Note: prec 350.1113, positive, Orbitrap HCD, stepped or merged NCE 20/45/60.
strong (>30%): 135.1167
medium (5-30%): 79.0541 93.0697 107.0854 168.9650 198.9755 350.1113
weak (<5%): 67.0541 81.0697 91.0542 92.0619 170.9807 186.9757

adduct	[M+H]+
fragments	198.9755 C8H8BrO+; 135.1167 C10H15+; 93.0697 C7H9+
formula	C18H24BrNO
rdbe	7
smiles	C12CC3CC(C1)CC(NCc1cc(Br)ccc1OC)(C3)C2
name	ABMA
